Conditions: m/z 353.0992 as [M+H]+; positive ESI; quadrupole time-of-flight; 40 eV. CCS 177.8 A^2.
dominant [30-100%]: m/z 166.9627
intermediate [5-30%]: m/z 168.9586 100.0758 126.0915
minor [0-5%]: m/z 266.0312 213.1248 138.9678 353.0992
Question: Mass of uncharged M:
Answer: 352.0915
Question: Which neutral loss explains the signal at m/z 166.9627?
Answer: C9H18N2O2
Question: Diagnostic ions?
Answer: 100.0758 = methylene-morpholinium
Question: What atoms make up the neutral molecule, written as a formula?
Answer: C16H20N2O3S2
Question: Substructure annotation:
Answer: amide, tertiary amine, morpholine, thiophene
Question: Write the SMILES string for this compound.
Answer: O=C(c1cc2sccc2s1)N1CCOC(CN2CCOCC2)C1
